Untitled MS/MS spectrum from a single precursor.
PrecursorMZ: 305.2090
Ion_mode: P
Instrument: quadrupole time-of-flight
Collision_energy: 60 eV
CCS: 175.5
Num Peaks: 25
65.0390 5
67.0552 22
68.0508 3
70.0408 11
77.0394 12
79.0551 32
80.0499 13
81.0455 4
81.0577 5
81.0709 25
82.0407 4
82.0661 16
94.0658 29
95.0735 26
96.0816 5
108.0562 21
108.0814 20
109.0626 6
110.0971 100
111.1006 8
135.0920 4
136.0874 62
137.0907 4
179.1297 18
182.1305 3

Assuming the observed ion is [M+H]+, M is 305.2090 - 1.0073 = 304.2017 Da.
13 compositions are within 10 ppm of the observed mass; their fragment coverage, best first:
C15H24N6O +1.9 ppm, 97%
C12H25FN6O2 -1.9 ppm, 73%
C13H29N4O2P -3.6 ppm, 72%
Fragment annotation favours C15H24N6O, with a +1.9 ppm error and RDBE of 7.
Diagnostic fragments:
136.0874 C7H10N3+, loss of C8H15N3O
110.0971 C7H12N+, loss of C8H13N5O
108.0814 C7H10N+, loss of C8H15N5O
108.0562 C5H6N3+, loss of C10H19N3O
95.0735 C6H9N+, loss of C9H16N5O
94.0658 C6H8N+, loss of C9H17N5O
81.0709 C6H9+, loss of C9H16N6O
79.0551 C6H7+, loss of C9H18N6O
67.0552 C5H7+, loss of C10H18N6O
Structural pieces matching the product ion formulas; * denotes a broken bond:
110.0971 *CC1CCCN(C*)C1
108.0814 *CC1CCCN(C*)C1
Result: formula C15H24N6O, SMILES CC(C)(C)c1nc(CN2CCCC(Cn3cncn3)C2)no1
